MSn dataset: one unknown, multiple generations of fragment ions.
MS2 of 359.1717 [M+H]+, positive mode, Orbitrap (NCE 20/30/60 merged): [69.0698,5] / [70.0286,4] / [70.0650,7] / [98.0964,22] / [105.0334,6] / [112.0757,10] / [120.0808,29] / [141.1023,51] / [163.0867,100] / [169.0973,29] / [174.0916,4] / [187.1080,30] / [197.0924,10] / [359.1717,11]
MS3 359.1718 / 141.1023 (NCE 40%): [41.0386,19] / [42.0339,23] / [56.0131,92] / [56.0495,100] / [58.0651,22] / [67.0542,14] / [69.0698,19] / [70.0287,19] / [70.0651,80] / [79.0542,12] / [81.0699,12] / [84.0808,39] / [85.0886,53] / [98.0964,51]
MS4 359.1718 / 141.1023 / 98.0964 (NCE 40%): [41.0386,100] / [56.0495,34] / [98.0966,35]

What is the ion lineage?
C18H23N4O4+, minus C11H10N2O3 gives C7H13N2O+, minus CHNO gives C6H12N+
Q: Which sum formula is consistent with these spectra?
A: C18H22N4O4
Q: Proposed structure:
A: N1C(=O)N(CC(=O)Nc2ccc3c(c2)C(=O)NCC3)C(=O)C1(CC)CC
